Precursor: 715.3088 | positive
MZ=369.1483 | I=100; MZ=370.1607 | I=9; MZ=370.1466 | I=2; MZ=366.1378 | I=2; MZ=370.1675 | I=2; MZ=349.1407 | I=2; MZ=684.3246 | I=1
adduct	[2M+Na]+
formula	C18H20F2N4O
instrument	Bruker timsTOF Pro 2
collision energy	40 eV
